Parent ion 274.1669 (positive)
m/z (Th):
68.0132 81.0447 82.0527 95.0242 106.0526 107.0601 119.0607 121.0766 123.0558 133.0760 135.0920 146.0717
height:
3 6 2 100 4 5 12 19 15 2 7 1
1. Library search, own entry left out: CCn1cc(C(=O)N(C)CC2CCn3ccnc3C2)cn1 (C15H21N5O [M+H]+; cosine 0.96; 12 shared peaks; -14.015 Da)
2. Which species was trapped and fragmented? [M+H]+
3. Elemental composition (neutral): C14H19N5O
4. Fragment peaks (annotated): 123.0558 C6H7N2O+; 121.0766 C7H9N2+; 95.0242 C4H3N2O+
5. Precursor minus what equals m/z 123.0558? C8H13N3
6. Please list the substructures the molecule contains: amide, imidazole, pyrazole
7. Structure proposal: CCn1cc(C(=O)NCC2CCn3ccnc3C2)cn1
8. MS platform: Bruker timsTOF Pro 2
9. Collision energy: 60 eV
10. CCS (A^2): 165.9
